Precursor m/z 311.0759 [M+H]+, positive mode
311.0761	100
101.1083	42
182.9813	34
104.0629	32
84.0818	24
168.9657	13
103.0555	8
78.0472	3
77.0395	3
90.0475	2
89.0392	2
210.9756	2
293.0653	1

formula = C14H19BrN2O
fragments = 182.9813 C8H8Br+, 168.9657 C7H6Br+, 104.0629 C8H8+, 101.1083 C5H13N2+, 84.0818 C5H10N+
rdbe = 6
smiles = NCC1CCN(C(=O)CCc2ccccc2Br)C1
instrument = Bruker timsTOF Pro 2
collision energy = 20/40/60 eV combined
ccs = 157.1
